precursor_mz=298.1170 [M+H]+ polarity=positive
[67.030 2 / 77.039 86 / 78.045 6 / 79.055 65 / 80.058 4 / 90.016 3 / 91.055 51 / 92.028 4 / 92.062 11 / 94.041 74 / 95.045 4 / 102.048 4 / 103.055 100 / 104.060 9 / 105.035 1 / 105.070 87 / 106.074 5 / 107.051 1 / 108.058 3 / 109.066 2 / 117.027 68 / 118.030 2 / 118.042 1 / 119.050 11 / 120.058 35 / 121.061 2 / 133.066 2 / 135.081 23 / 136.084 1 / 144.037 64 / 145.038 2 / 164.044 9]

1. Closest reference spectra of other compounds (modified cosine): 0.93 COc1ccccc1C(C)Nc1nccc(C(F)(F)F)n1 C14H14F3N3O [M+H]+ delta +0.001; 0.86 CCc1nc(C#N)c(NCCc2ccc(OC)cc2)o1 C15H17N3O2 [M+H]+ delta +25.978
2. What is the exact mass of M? 297.1089
3. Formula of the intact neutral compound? C14H14F3N3O
4. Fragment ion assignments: 164.044 C5H5F3N3+, 135.081 C9H11O+, 119.050 C8H7O+, 105.070 C8H9+, 91.055 C7H7+
5. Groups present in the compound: methoxy; benzene ring; pyrimidine; trifluoromethyl
6. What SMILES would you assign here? COc1cccc(C(C)Nc2nccc(C(F)(F)F)n2)c1
7. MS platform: Bruker timsTOF Pro 2
8. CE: 60 eV
9. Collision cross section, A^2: 163.9
